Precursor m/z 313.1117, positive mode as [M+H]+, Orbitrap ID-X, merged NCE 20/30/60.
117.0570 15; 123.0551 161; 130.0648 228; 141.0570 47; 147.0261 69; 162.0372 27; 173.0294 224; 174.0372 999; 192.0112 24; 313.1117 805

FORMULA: C16H16N4OS
PRECURSOR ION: C16H17N4OS+
FRAGMENTS: 174.0372 C10H8NS+; 173.0294 C10H7NS+; 123.0551 C6H7N2O+
SMILES: Cc1cc(C(=O)NCc2cccnc2-c2ccsc2)n(C)n1
